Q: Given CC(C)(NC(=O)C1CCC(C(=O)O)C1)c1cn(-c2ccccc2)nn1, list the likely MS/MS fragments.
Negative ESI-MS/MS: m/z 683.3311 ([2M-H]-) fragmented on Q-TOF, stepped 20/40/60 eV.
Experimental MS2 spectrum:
[138.0562=0.08 [C7H8NO2-]; 156.0671=0.13 [C7H10NO3-]; 173.1085=0.03; 196.0986=0.03 [C10H14NO3-]; 341.1615=1.00 [C18H21N4O3-]]
Ion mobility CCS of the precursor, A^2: 267.9
